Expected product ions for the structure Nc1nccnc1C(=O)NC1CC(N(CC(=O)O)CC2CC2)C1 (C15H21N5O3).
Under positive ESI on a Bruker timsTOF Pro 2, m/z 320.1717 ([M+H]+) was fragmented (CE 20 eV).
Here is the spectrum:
[320.1727, 43]
[266.1256, 12]
[245.1402, 7]
[191.0933, 100]
[176.0822, 3]
[174.0669, 5]
[173.0826, 4]
[128.0710, 6]
[122.0356, 17]
[94.0406, 5]
CCS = 181.7
